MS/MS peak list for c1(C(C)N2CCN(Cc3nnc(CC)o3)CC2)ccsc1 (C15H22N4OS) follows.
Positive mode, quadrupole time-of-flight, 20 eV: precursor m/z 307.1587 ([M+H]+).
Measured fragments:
strong (>30%): 99.0916 [C5H11N2+] 111.0265 [C6H7S+] 197.1402 [C9H17N4O+]
medium (5-30%): 209.1113 [C11H17N2S+] 307.1579 [C15H23N4OS+]
weak (<5%): 97.0756 [C5H9N2+]
CCS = 169.1
